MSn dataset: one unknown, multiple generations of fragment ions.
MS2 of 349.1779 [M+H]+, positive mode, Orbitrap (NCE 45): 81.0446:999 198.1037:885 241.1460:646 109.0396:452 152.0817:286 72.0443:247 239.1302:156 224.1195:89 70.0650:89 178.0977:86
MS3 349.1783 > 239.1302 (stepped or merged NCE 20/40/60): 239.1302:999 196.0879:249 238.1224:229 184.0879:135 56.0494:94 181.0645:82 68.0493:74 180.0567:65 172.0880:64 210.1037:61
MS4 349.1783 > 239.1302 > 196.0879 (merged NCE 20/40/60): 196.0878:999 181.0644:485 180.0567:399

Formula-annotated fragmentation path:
C16H22FN6O2+ -(C5H6N2O)-> C11H16FN4O+ -(C2H5N)-> C9H11FN3O+
Q: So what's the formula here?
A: C16H21FN6O2
Q: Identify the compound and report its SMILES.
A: C1CN(C(=O)Cn2cccn2)CCN1c1nc(C(C)C)c(F)c(=O)[nH]1
